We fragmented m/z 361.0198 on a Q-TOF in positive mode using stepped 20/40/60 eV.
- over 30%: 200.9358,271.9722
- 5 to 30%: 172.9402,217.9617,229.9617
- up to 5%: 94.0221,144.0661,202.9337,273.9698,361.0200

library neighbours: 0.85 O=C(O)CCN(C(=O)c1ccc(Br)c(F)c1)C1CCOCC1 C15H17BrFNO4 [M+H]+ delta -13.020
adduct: [M+H]+
formula: C13H14BrFN2O4
fragments: 271.9722 C10H8BrFNO2+, 229.9617 C8H6BrFNO+, 217.9617 C7H6BrFNO+, 200.9358 C7H3BrFO+, 172.9402 C6H3BrF+
groups: ester; amide; methoxy; benzene ring; aryl fluoride; aryl bromide
smiles: C(NC(=O)CCNC(=O)c1cc(F)ccc1Br)C(=O)OC
name: methyl 2-{3-[(2-bromo-5-fluorophenyl)formamido]propanamido}acetate
